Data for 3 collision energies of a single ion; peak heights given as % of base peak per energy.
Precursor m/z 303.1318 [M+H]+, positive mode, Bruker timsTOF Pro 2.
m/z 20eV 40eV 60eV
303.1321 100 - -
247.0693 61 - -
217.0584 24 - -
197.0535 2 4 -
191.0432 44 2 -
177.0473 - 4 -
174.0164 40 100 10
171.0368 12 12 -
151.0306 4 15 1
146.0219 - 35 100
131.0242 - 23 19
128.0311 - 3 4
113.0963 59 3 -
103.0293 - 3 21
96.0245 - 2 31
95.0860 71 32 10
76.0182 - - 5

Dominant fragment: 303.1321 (C14H18F3N2O2+) at low energy, 146.0219 (C6H3F3N+) at high energy.
Formula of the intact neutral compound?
C14H17F3N2O2
Proposed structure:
CC1(C)CC(NC(=O)c2cccnc2C(F)(F)F)CCO1
Substance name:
N-(2,2-dimethyloxan-4-yl)-2-(trifluoromethyl)pyridine-3-carboxamide
